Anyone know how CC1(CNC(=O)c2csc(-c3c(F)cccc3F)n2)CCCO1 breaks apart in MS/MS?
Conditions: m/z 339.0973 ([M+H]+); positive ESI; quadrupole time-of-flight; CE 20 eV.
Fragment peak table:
- <5%: 321.087
- 5-30%: 99.081,223.999
- >30%: 241.025,339.098
